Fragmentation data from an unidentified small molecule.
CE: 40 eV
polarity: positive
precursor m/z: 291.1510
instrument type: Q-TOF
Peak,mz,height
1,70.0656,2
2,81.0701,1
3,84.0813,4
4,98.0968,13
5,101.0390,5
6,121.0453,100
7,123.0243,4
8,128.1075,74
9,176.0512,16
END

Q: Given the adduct [M+H]+, what is the neutral mass? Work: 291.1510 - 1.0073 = 290.1437 Da.
At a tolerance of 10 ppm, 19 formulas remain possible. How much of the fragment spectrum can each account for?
C9H19FN8S -0.1 ppm, 98%
C7H21F2N6O2P +1.9 ppm, 95%
C16H19FN2O2 +2.3 ppm, 100%
C19H18N2O +6.2 ppm, 54%
C9H16F2N8O +7.6 ppm, 98%
Preferred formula C16H19FN2O2 -- +2.3 ppm, RDBE 8, strongest fragment support.
My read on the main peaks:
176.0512 C10H7FNO+, loss of C6H13NO
128.1075 C7H14NO+, loss of C9H6FNO
98.0968 C6H12N+, loss of C10H8FNO2
84.0813 C5H10N+, loss of C11H10FNO2
Fragment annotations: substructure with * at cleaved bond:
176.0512 *Cc1ncc(-c2ccc(F)cc2)o1
128.1075 *CN1CCOC(C)(C)C1
Match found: C16H19FN2O2 / CC1(C)CN(Cc2ncc(-c3ccc(F)cc3)o2)CCO1
